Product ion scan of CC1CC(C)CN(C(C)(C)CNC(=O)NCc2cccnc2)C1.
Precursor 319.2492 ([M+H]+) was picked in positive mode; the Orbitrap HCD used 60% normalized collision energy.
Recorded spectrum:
LARGE (> 30 %): 55.054 [C4H7+] 72.080 [C4H10N+] 135.055 [C7H7N2O+]. MEDIUM (5–30 %): 92.049 [C6H6N+] 114.127 [C7H16N+]. SMALL (≤ 5 %): 57.057 [C3H7N+] 93.057 [C6H7N+].
